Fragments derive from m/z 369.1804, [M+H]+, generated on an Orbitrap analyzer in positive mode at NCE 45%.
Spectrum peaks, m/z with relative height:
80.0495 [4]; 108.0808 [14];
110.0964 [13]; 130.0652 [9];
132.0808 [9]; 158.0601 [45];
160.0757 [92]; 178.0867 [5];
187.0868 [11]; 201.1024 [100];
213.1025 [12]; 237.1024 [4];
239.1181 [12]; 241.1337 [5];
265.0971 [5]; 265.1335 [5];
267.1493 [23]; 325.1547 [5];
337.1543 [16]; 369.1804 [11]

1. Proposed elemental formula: C21H24N2O4
2. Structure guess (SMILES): COC(=O)C1=COC(C)C2CN3CCC4(C(=O)Nc5ccccc54)C3CC12
3. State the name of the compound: Uncarine A
4. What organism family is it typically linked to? Rubiaceae
